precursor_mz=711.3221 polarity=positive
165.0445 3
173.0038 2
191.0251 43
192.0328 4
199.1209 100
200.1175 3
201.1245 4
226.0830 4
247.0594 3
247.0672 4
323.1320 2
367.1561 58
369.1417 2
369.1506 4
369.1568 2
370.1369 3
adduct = [2M+Na]+
formula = C18H24N4OS
precursor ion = C36H48N8NaO2S2+
fragments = 367.1561 C18H24N4NaOS+, 199.1209 C11H16N2Na+, 191.0251 C7H8N2NaOS+
smiles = N(C(=O)NC1CCCN(c2ccccc2)C1)C(C)c1nc(C)cs1
instrument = Bruker timsTOF Pro 2
collision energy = 60 eV
ccs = 253.3
